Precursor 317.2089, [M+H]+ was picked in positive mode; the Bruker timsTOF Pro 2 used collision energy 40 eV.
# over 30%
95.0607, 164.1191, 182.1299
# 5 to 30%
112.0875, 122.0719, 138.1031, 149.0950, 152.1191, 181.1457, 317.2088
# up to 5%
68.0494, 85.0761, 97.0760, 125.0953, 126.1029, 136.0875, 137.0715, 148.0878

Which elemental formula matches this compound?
C16H24N6O
SMILES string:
C1C(NC(=O)CCc2cnn(C)c2)CCc2nnc(C(C)C)n21
